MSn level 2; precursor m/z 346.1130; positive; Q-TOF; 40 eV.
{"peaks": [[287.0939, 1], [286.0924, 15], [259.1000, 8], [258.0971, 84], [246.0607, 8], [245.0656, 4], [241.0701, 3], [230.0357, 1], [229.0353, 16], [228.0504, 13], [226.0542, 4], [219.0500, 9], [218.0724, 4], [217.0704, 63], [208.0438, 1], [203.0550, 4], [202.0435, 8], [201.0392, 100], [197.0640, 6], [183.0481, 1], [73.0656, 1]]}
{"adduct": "[M+H]+", "neutral_mass": "345.1049", "candidate_formulas": "C13H14F3N5O3 (+2.5 ppm), C18H20ClN3S (-2.7 ppm), C12H16FN5O6 (-7.9 ppm); 72 CHNOPSFCl formulas within 10 ppm", "formula": "C13H14F3N5O3", "fragments": "286.0924 C13H12N5O3+; 258.0971 C10H11F3N5+; 201.0392 C7H4F3N4+", "smiles": "COC(=O)C(C)(C)NC(=O)c1cc(C)nc2nc(C(F)(F)F)nn12"}
